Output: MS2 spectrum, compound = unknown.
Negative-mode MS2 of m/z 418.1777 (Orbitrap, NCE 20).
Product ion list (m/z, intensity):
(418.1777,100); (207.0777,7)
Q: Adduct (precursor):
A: [M-H]-
Q: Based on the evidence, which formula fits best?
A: C24H25N3O4
Q: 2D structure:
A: c1cc2c(cc1NC(=O)CN1CCc3[nH]c4c(C)cc(C)cc4c(=O)c3C1)OCCO2
